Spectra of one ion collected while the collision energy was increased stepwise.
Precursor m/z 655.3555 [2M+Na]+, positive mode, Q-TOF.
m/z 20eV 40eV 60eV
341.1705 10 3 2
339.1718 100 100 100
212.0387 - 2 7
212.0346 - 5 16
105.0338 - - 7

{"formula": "C15H28N2O3S", "smiles": "CC(C)N(CC1CCC1)C(=O)NCC1CCS(=O)(=O)CC1"}
